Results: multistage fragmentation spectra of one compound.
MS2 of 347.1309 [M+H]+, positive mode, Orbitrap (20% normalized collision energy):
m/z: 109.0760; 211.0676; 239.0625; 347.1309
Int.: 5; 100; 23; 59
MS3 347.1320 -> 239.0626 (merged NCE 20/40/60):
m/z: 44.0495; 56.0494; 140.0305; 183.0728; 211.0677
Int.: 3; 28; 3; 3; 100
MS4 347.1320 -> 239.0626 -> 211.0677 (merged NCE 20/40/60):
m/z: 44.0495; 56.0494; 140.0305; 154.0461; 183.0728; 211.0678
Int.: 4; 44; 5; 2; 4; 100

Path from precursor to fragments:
C17H17F2N4O2+ -(C6H8N2)-> C11H9F2N2O2+ -(CO)-> C10H9F2N2O+
{"formula": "C17H16F2N4O2", "smiles": "Cc1ccnc(NC(=O)CN2CCN(c3ccc(F)c(F)c3)C2=O)c1"}
